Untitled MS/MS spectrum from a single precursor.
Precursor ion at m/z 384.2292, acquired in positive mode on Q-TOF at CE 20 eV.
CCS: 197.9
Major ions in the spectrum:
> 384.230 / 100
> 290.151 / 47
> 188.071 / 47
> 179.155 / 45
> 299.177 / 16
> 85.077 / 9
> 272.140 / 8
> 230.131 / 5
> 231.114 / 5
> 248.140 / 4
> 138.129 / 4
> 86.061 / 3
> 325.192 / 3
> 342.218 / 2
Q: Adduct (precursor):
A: [M+H]+
Q: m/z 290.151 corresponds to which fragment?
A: C15H20N3O3+
Q: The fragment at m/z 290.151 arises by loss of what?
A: C7H10
Q: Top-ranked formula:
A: C22H29N3O3
Q: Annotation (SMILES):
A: N1C(=O)C(C)(C)c2ccc(C(=O)N3CCN(C(C)=O)C4(CCCCC4)C3)cc21
